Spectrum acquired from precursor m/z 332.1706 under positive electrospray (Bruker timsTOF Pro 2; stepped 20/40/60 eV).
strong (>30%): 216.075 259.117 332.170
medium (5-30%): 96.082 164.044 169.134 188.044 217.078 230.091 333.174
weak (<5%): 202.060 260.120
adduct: [M+H]+
formula: C14H20F3N5O
smiles: N1(CC(=O)N(C)C)CCC(Nc2ccc(C(F)(F)F)nn2)CC1
